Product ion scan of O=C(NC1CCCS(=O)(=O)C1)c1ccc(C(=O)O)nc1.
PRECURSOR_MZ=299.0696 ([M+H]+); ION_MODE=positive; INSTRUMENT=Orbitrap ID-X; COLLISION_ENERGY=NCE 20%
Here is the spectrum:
No.,Ion m/z,norm. int.
1,299.0697,100
2,271.0746,41
3,122.0233,8
4,176.0374,3
